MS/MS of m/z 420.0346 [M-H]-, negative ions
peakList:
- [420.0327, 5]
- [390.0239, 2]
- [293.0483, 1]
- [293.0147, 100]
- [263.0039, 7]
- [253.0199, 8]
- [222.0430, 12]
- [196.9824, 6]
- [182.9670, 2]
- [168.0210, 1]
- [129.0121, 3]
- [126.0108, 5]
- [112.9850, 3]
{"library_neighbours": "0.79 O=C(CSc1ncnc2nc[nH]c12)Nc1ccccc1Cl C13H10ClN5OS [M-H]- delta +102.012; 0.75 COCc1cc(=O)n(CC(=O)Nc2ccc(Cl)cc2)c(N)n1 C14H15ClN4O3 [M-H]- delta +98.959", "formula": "C19H17Cl2N3O2S", "groups": "amide, alcohol, thioether, benzene ring, imidazole, aryl chloride", "smiles": "O=C(CSc1ncc(CO)n1Cc1ccc(Cl)cc1)Nc1cccc(Cl)c1", "instrument": "Orbitrap ID-X", "collision_energy": "NCE 20%"}
